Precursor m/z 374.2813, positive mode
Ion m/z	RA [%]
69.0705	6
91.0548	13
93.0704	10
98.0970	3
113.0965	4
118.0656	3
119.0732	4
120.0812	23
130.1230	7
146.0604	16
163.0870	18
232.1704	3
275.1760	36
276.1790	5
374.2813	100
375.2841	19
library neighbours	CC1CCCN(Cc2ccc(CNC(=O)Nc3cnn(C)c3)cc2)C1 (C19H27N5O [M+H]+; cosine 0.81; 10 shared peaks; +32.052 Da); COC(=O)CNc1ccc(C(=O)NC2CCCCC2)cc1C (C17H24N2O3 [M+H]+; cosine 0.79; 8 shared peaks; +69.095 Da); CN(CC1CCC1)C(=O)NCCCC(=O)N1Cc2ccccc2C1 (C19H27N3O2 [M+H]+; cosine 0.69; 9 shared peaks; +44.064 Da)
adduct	[M+H]+
candidate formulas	C22H35N3O2 (+2.9 ppm), C17H36ClN7 (+5.2 ppm), C27H35N (-7.8 ppm), C20H34F3N3 (+9.5 ppm); 15 CHNOPSFCl formulas within 10 ppm
formula	C22H35N3O2
fragments	275.1760 C16H23N2O2+, 163.0870 C9H11N2O+, 120.0812 C8H10N+
diagnostic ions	91.0548 = benzyl/tropylium
groups	tertiary amine, urea, benzene ring, piperidine
name	3-(2,6-dimethyloxan-4-yl)-1-({4-[(2-methylpiperidin-1-yl)methyl]phenyl}methyl)urea
smiles	C1CCN(Cc2ccc(CNC(=O)NC3CC(C)OC(C)C3)cc2)C(C)C1
instrument	Bruker timsTOF Pro 2
collision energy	stepped 20/40/60 eV
ccs	208.0
